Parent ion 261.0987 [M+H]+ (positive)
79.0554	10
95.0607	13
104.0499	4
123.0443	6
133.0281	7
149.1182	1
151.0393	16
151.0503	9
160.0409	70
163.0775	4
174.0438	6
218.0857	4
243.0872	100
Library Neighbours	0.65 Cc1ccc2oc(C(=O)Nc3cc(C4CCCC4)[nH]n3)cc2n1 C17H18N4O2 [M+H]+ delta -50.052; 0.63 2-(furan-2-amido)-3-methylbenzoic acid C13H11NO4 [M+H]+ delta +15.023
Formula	C12H12N4O3
Fragments	243.0872 C12H11N4O2+; 151.0393 C8H7O3+; 133.0281 C8H5O2+; 123.0443 C7H7O2+; 79.0554 C6H7+
Neutral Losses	H2O (water) to 243.0872
Smiles	O=C(O)c1cccc(OCc2nnnn2C2CC2)c1
Name	3-[(1-cyclopropyl-1H-1,2,3,4-tetrazol-5-yl)methoxy]benzoic acid
Instrument	Bruker timsTOF Pro 2
Collision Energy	20 eV
Ccs	219.9
